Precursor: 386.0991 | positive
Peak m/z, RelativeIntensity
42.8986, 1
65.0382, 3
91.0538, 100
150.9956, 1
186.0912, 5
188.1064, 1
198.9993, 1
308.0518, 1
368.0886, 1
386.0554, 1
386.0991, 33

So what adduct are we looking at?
[M+H]+
Suggest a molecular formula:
C19H19N3O2S2
Signature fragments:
91.0538 = benzyl/tropylium
Give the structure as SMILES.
CSc1nc2ccsc2c(=O)n1CC1CC(=O)N(Cc2ccccc2)C1
Instrument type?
Orbitrap ID-X
CE:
NCE 20/30/60 merged
